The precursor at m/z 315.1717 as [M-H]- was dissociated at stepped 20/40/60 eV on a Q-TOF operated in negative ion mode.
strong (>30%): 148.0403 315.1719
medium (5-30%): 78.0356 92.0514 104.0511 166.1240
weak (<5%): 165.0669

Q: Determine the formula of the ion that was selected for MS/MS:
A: C18H23N2O3-
Q: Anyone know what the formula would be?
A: C18H24N2O3
Q: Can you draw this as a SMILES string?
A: CC(C)=CC1C(C(=O)NC(Cc2ccncc2)C(=O)O)C1(C)C
